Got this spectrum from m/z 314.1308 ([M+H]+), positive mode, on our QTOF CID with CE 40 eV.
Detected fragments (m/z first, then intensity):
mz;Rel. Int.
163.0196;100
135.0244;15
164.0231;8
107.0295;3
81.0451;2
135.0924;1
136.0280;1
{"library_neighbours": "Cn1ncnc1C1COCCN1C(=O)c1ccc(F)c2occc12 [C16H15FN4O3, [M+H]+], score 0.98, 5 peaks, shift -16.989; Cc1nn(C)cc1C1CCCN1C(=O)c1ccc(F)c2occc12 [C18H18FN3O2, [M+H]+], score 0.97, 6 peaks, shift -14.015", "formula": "C17H16FN3O2", "groups": "amide; benzene ring; piperidine; furan; pyrazole; aryl fluoride", "smiles": "O=C(c1ccc(F)c2occc12)N1CCCCC1c1cn[nH]c1", "name": "1-(7-fluoro-1-benzofuran-4-carbonyl)-2-(1H-pyrazol-4-yl)piperidine"}
